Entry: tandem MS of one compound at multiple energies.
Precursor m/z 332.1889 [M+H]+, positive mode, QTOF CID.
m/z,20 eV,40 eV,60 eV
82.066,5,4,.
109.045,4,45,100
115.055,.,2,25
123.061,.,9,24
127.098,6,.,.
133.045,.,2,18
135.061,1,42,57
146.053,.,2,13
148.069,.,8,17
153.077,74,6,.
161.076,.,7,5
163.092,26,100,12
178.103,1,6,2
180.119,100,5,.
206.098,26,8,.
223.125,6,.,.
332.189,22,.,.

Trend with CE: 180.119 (C11H15FN+) dominant early, 109.045 (C7H6F+) dominant late.
1. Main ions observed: 206.098 C12H13FNO+, 180.119 C11H15FN+, 163.092 C11H12F+, 153.077 C6H9N4O+, 148.069 C10H9F+, 146.053 C10H7F+, 135.061 C9H8F+, 133.045 C9H6F+
2. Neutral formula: C17H22FN5O
3. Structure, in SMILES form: CCn1cc(CNC(=O)N2CC(C)CC2c2cccc(F)c2)nn1
